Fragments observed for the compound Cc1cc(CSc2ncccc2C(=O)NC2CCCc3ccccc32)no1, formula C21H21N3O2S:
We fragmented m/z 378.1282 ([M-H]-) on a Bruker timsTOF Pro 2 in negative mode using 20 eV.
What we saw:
small [≤ 5 %]: m/z 96.0454 144.0818 172.0753 231.0229 282.0837
medium [5–30 %]: m/z 82.0300 94.0296 164.0057 295.0920
large [> 30 %]: m/z 110.0072 283.0921 378.1292
CCS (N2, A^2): 195.1
